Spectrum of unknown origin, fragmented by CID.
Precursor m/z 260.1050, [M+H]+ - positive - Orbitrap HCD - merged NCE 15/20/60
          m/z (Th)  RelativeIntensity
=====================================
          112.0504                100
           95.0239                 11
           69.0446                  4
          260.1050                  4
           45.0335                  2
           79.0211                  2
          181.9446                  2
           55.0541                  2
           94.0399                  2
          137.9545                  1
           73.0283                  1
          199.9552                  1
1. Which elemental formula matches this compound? C10H14FN3O4
2. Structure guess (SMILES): CC1(F)C(O)C(CO)OC1n1ccc(N)nc1=O
